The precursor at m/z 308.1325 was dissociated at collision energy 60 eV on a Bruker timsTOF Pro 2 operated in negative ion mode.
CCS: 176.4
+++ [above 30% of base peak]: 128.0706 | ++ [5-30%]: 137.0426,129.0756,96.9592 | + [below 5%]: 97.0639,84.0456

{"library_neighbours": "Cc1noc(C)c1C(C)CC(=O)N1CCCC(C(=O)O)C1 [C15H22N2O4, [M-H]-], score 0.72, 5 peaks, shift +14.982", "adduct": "[M-H]-", "formula": "C16H23NO3S", "fragments": "137.0426 C8H9S-, 128.0706 C6H10NO2-, 97.0639 C6H9O-, 84.0456 C4H6NO-", "groups": "carboxylic acid, amide, pyrrolidine, thiophene", "smiles": "Cc1cc(CCCC(=O)N2CCC(C)(C(=O)O)C2)c(C)s1", "name": "1-[4-(2,5-dimethylthiophen-3-yl)butanoyl]-3-methylpyrrolidine-3-carboxylic acid"}
